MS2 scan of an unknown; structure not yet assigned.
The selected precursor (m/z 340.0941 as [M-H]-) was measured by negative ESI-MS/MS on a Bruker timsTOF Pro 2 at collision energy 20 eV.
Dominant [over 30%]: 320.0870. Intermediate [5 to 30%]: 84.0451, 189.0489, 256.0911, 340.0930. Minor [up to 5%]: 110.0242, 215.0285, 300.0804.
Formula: C15H17F2N3O2S
Smiles: Cc1ccc(-c2ncccc2NC(=O)N(CCO)CC(F)F)s1
